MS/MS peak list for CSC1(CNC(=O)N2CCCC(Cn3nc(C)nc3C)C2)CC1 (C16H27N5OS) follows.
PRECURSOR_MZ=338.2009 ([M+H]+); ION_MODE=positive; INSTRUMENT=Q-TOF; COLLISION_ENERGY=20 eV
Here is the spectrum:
{"mass_to_charge": [338.2016, 290.1980, 241.1372, 221.1402, 195.1609, 98.0965], "int": [100, 3, 27, 63, 30, 6], "ann": ["C16H28N5OS+", "C15H24N5O+", "C12H21N2OS+", "C11H17N4O+", "C10H19N4+", "C6H12N+"]}
